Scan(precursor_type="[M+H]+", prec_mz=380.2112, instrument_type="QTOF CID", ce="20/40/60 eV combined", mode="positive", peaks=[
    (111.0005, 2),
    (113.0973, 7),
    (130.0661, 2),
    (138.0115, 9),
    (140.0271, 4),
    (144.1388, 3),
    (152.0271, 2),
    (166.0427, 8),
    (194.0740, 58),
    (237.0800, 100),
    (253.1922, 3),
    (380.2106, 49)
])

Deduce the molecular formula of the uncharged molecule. C20H30ClN3O2. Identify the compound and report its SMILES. c1(N2CCCC(NC(=O)N(C)CCC3CCOCC3)C2)ccccc1Cl.
